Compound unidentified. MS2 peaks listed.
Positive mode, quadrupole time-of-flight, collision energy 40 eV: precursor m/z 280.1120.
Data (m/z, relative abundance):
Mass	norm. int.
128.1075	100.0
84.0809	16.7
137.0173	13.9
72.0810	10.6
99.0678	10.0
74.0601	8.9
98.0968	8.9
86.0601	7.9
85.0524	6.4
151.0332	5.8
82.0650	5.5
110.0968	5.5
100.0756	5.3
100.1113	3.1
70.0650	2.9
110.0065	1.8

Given [M+H]+, one obtains M = 280.1120 - 1.0073 = 279.1047 Da.
Mass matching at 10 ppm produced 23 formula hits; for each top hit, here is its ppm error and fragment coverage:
C10H18FN3O3S -2.0 ppm, 89%
C13H17N3O2S +2.1 ppm, 99%
C12H19ClFNO3 +3.5 ppm, 98%
C11H19FNO4P +4.1 ppm, 95%
The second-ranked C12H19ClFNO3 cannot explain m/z 110.0065, whereas C13H17N3O2S assigns it as C5H4NS+.
C13H17N3O2S explains the most fragment signal, so it is taken as the formula (+2.1 ppm, 7 rings plus double bonds).
Main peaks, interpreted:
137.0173 C6H5N2S+, loss of C7H13NO2
128.1075 C7H14NO+, loss of C6H4N2OS
99.0678 C5H9NO+, loss of C8H9N2OS
84.0809 C5H10N+, loss of C8H8N2O2S
72.0810 C4H10N+, loss of C9H8N2O2S
Fragmentation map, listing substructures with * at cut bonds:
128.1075 *CN1CCOC(CC)C1
Correct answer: CCC1CN(CC(=O)Nc2sccc2C#N)CCO1 with formula C13H17N3O2S
